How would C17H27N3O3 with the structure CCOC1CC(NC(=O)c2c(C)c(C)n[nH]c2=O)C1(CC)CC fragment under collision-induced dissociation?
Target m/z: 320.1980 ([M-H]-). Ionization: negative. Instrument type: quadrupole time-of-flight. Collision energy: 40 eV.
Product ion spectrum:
320.1990: 66 = C17H26N3O3-
192.0778: 451 = C9H10N3O2-
176.0450: 51 = C8H6N3O2-
149.0351: 54 = C7H5N2O2-
123.0559: 999 = C6H7N2O-
95.0615: 64 = C5H7N2-
CCS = 186.9
